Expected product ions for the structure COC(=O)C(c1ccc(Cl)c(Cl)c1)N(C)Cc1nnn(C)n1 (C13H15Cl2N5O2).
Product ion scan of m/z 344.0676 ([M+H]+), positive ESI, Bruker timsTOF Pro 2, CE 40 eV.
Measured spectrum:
{"ions": [[125.0155,16,"C7H6Cl+"],[158.9768,4,"C7H5Cl2+"],[172.9563,3,"C7H3Cl2O+"],[182.0132,3],[188.0031,12,"C8H8Cl2N+"],[188.9871,100,"C8H7Cl2O+"],[212.0031,2,"C10H8Cl2N+"],[216.9818,4,"C9H7Cl2O2+"]]}
CCS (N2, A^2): 176.5
